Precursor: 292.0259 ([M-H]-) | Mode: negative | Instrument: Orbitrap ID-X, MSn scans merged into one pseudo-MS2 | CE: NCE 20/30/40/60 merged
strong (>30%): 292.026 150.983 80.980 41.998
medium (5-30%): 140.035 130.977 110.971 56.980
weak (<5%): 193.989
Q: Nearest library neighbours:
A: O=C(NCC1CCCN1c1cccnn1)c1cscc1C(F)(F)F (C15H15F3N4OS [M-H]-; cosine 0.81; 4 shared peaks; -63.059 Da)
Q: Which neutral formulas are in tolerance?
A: C11H10F3NO3S (-0.6 ppm), C8H8F5NO5 (+3.1 ppm), C7H17FNO4PS2 (+3.8 ppm); 26 CHNOPSFCl formulas within 5 ppm
Q: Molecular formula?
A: C11H10F3NO3S
Q: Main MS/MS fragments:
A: 150.983 C5H2F3S-, 130.977 C5HF2S-, 110.971 C5FS-, 80.980 C4HS-, 41.998 CNO-
Q: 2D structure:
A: O=C(NCC1(C(=O)O)CC1)c1cscc1C(F)(F)F
